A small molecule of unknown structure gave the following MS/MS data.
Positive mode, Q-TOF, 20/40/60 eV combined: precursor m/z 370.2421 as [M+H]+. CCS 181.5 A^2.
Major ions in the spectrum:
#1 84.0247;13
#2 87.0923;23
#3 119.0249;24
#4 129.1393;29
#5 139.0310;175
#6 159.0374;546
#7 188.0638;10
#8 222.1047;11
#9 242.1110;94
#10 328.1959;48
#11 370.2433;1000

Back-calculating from [M+H]+, 370.2421 - 1.0073 yields a neutral mass of 369.2348 Da.
Of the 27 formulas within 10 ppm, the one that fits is C18H29F2N5O (+2.2 ppm, RDBE 6).
Fragment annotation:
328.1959 C15H24F2N5O+, loss of propene (C3H6)
242.1110 C11H14F2N3O+, loss of C7H16N2
159.0374 C6H5F2N2O+, loss of C12H25N3
139.0310 C6H4FN2O+, loss of C12H26FN3
Note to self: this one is CC(C)N1CCN(C2CCN(C(=O)c3ccnn3CC(F)F)CC2)CC1, C18H29F2N5O.
